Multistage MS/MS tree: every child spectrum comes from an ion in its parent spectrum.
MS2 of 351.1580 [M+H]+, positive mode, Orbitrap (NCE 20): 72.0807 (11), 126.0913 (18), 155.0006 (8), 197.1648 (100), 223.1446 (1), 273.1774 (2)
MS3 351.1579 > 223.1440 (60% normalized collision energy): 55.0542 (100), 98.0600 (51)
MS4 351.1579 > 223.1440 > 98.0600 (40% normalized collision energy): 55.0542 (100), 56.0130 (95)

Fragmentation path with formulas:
C17H24ClN4O2+ -(C5H5ClN2)-> C12H19N2O2+ -(C7H11NO)-> C5H8NO+
{"formula": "C17H23ClN4O2", "smiles": "O=C(CC1CCN(C(=O)Nc2cc(Cl)ccn2)CC1)N1CCCC1"}
